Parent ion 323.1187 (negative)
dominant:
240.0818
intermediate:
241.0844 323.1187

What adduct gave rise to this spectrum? [M-H]-. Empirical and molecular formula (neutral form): C14H20N4O3S. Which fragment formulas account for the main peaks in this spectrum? 240.0818 C10H14N3O2S-. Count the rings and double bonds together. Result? 7. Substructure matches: aniline nitrogen, sulfonamide, urea, benzene ring, piperazine. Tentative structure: N(C(=O)N1CCN(c2ccc(S(N)(=O)=O)cc2)CC1)C1CC1. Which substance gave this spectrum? N-cyclopropyl-4-(4-sulfamoylphenyl)piperazine-1-carboxamide. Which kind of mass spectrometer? Bruker timsTOF Pro 2. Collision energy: 20 eV. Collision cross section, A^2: 192.3.
